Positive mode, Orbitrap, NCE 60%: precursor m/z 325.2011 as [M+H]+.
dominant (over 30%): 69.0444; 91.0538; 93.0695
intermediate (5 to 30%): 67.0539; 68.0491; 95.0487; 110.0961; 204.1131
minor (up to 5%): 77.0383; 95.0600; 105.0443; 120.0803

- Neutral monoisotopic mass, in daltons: 324.1950
- Precursor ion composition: C19H25N4O+
- Annotate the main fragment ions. 204.1131 C11H14N3O+, 110.0961 C7H12N+, 95.0487 C6H7O+, 93.0695 C7H9+, 91.0538 C7H7+, 69.0444 C3H5N2+, 68.0491 C4H6N+, 67.0539 C5H7+
- State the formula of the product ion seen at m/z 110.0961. C7H12N+
- What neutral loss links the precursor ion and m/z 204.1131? C8H11N
- What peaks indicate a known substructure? 77.0383 = phenyl
- Determine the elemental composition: C19H24N4O
- Degrees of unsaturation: 10
- What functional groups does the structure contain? urea; benzene ring; piperidine; pyrrolidine; pyrazole
- Proposed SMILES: Cc1ccc(NC(=O)N2C3CCC2CC(n2cccn2)C3)cc1C
